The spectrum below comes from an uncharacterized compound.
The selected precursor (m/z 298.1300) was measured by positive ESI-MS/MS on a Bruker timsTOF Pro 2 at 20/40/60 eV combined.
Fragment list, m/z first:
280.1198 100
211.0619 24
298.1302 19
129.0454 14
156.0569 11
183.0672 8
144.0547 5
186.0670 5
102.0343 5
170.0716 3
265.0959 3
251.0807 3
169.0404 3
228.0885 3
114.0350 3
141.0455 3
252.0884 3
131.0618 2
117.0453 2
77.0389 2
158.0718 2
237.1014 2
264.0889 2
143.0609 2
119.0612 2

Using [M+H]+, the arithmetic 298.1300 - 1.0073 gives 297.1227 Da for M.
26 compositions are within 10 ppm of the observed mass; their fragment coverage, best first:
C15H15N5O2 +0.5 ppm, 99%
C13H20N3O3P -5.1 ppm, 88%
C7H17ClFN9O -0.5 ppm, 83%
C8H20N5O5P +8.5 ppm, 81%
C15H20FNO2S +9.6 ppm, 81%
Fragment-based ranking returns C15H15N5O2; error = +0.5 ppm, RDBE = 11.
Key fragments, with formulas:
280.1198 C15H14N5O+, loss of water (H2O)
265.0959 C14H11N5O+, loss of CH5O
228.0885 C11H10N5O+, loss of C4H6O
211.0619 C11H7N4O+, loss of C4H9NO
183.0672 C10H7N4+, loss of C5H9NO2
Rough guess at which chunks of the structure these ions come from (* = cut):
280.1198 *CC1(Nc2nc3c(cnn3-c3ccccc3)c(=O)[nH]2)CC1
265.0959 *C1(Nc2nc3c(cnn3-c3ccccc3)c(=O)[nH]2)CC1
228.0885 *Nc1nc2c(cnn2-c2ccccc2)c(=O)[nH]1
211.0619 *c1nc2c(cnn2-c2ccccc2)c(=O)[nH]1
The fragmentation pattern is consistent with [nH]1c(NC2(CO)CC2)nc2c(cnn2-c2ccccc2)c1=O, formula C15H15N5O2.
